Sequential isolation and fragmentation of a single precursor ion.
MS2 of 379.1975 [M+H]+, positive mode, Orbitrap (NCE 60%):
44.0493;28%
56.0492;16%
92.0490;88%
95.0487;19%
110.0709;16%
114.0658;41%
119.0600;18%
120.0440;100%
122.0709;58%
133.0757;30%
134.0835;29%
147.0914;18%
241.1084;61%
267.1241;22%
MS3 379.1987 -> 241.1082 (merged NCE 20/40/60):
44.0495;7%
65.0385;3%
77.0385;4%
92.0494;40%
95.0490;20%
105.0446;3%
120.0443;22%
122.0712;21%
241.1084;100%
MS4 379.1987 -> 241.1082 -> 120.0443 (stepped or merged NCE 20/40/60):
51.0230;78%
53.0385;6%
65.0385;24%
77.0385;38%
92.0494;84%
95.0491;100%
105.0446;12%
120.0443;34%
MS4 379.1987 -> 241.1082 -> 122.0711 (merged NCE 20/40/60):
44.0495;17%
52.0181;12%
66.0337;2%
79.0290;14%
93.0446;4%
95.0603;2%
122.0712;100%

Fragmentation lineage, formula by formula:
C19H23N8O+ -(C6H10N4)-> C13H13N4O+ -(C6H7N3)-> C7H6NO+
C19H23N8O+ -(C6H10N4)-> C13H13N4O+ -(C7H5NO)-> C6H8N3+
Formula	C19H22N8O
Smiles	Cc1nc(CN2CCN(c3ccc(C(=O)Nc4ccccc4)nn3)CC2)n[nH]1
